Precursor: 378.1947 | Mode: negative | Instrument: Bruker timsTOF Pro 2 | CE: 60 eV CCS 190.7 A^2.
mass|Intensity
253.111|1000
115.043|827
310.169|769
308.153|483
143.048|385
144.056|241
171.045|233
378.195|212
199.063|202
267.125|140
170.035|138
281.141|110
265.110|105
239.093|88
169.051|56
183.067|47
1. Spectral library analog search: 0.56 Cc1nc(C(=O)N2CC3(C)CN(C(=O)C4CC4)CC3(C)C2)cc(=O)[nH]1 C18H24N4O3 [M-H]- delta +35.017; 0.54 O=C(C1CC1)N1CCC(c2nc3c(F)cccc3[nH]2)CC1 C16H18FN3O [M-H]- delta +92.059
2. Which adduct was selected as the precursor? [M-H]-
3. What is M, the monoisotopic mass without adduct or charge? 379.2008
4. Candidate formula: C21H25N5O2
5. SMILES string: O=C(c1c[nH]nc1-c1ccncc1)N1CCC2(CCCN(C(=O)C3CC3)C2)C1
6. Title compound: 7-cyclopropanecarbonyl-2-[3-(pyridin-4-yl)-1H-pyrazole-4-carbonyl]-2,7-diazaspiro[4.5]decane
